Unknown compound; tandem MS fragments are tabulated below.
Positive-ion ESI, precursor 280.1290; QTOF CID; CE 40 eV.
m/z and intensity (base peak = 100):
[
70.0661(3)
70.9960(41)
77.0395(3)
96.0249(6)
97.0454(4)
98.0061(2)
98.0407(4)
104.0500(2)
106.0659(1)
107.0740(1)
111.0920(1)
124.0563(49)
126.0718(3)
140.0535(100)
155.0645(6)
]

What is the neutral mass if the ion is [M+H]+? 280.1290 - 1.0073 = 279.1217 Da.
Of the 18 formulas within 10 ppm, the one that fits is C14H18FN3S (+4.2 ppm, RDBE 7).
Fragment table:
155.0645 C7H11N2S+, loss of C7H8FN
140.0535 C7H10NS+, loss of C7H9FN2
126.0718 C7H9FN+, loss of C7H10N2S
124.0563 C7H7FN+, loss of C7H12N2S
98.0407 C5H5FN+, loss of C9H14N2S
96.0249 C5H3FN+, loss of C9H16N2S
Pieces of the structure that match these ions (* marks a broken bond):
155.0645 *NCc1csc(C(C)C)n1
140.0535 *Cc1csc(C(C)C)n1
126.0718 *C(C)c1cncc(F)c1
124.0563 *C(C)c1cncc(F)c1
Everything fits s1cc(CNC(C)c2cncc(F)c2)nc1C(C)C, a C14H18FN3S molecule.
